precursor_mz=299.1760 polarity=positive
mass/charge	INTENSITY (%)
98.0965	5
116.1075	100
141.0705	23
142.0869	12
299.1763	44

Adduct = [M+H]+
Candidate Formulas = C10H24ClFN6O (+1.0 ppm), C12H28Cl2N4 (-1.3 ppm), C18H22N2O2 (+2.0 ppm), C14H28ClFO3 (-8.0 ppm), C11H27N2O5P (+9.9 ppm); 24 CHNOPSFCl formulas within 10 ppm
Formula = C18H22N2O2
Precursor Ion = C18H23N2O2+
Fragments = 142.0869 C7H12NO2+, 141.0705 C11H9+, 116.1075 C6H14NO+
Smiles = O=C(NCc1ccc2ccccc2c1)N1CCCC(CO)C1
Instrument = Bruker timsTOF Pro 2
Collision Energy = 20 eV
Ccs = 172.8
